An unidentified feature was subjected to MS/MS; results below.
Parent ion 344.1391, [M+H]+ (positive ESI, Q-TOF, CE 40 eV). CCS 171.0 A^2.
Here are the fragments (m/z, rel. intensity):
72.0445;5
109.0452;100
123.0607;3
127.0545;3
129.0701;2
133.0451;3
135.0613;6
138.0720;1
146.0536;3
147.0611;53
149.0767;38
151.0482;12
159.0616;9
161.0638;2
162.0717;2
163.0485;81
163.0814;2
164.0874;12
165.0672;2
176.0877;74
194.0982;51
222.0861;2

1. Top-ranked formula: C16H17F4N3O
2. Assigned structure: OC1CC(c2ccc(F)cc2)N(Cc2nccn2CC(F)(F)F)C1
3. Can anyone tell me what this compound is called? 5-(4-fluorophenyl)-1-{[1-(2,2,2-trifluoroethyl)-1H-imidazol-2-yl]methyl}pyrrolidin-3-ol
